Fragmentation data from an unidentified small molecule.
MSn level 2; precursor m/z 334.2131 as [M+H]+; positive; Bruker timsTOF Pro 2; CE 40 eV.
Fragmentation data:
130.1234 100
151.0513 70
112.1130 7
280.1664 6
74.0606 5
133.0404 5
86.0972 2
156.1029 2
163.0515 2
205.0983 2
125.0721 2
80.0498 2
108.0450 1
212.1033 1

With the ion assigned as [M+H]+, the free molecule has mass 334.2131 - 1.0073 = 333.2058.
Mass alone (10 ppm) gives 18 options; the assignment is C18H27N3O3, error +1.7 ppm, RDBE 7.
My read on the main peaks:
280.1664 C14H22N3O3+, loss of C4H6
151.0513 C7H7N2O2+, loss of C11H21NO
133.0404 C7H5N2O+, loss of C11H23NO2
130.1234 C7H16NO+, loss of C11H12N2O2
112.1130 C7H14N+, loss of C11H14N2O3
74.0606 C3H8NO+, loss of C15H20N2O2
Portions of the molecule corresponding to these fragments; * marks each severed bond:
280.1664 *Oc1cc(CNC(=O)N2CCOC(CCC)C2)ccn1
151.0513 *Oc1cc(CNC(*)=O)ccn1
133.0404 *C(=O)NCc1ccnc(*)c1
130.1234 *N1CCOC(CCC)C1
Taken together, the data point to CCCC1CN(C(=O)NCc2ccnc(OCC3CC3)c2)CCO1 (C18H27N3O3).
